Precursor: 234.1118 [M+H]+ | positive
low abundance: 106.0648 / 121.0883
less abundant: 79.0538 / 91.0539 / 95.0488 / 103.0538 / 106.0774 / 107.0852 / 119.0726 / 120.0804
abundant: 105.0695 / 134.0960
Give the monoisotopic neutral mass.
233.1052
Give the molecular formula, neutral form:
C13H15NO3
Any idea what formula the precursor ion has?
C13H16NO3+
Major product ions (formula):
134.0960 C9H12N+; 120.0804 C8H10N+; 119.0726 C8H9N+; 107.0852 C8H11+; 106.0774 C8H10+; 105.0695 C8H9+; 103.0538 C8H7+; 91.0539 C7H7+
Sum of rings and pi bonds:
7
Report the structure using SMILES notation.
c1(C)c(C)cccc1N1CC(C(=O)O)CC1=O
Instrument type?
Orbitrap ID-X
Collision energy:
60% (normalized)
